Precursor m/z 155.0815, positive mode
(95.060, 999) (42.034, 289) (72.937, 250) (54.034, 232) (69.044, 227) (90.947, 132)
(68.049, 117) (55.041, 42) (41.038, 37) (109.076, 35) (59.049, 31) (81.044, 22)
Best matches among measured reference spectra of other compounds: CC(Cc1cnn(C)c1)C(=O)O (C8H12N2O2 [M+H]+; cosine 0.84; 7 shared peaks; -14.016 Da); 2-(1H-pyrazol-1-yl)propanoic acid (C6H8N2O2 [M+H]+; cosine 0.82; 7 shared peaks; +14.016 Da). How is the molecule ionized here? [M+H]+. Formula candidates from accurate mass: C7H10N2O2 (0.0 ppm). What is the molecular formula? C7H10N2O2. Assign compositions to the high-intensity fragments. 109.076 C6H9N2+; 95.060 C5H7N2+; 69.044 C3H5N2+; 59.049 C3H7O+; 41.038 C3H5+. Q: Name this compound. 3-(1-methyl-1H-pyrazol-4-yl)propanoic acid. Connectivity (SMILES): Cn1cc(CCC(=O)O)cn1. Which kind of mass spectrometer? Orbitrap ID-X. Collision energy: 60% (normalized).
